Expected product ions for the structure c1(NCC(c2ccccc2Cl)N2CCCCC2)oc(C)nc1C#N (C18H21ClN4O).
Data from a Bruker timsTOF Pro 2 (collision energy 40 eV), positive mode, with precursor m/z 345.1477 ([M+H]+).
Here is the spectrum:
above 30% of base peak: [86.097 / 107.025 / 154.042 / 155.061 / 176.026]
5-30%: [79.030 / 149.015 / 125.015]
